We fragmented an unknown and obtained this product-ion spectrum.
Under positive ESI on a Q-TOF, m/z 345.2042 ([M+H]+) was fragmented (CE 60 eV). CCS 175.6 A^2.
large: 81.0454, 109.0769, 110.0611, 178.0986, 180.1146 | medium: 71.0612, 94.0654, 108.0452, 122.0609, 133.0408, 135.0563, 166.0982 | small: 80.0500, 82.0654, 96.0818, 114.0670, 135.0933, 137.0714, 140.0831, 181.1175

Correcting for [M+H]+, the parent compound comes out at 345.2042 - 1.0073 = 344.1969 Da.
38 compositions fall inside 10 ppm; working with C17H24N6O2 (+2.5 ppm; RDBE 9).
Sub-formulas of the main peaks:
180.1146 C9H14N3O+, loss of C8H11N3O
178.0986 C9H12N3O+, loss of C8H13N3O
110.0611 C6H8NO+, loss of C11H17N5O
109.0769 C6H9N2+, loss of C11H16N4O2
81.0454 C4H5N2+, loss of C13H20N4O2
Bond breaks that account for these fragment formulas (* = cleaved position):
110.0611 *CC(=O)N1CCC(*)C1
109.0769 *Cc1cnn(CC)c1
Conclusion: 1-{3-[2-(dimethylamino)-6-hydroxypyrimidin-4-yl]pyrrolidin-1-yl}-2-(1-ethyl-1H-pyrazol-4-yl)ethan-1-one, C17H24N6O2, c1(CC(=O)N2CCC(c3cc(O)nc(N(C)C)n3)C2)cnn(CC)c1.
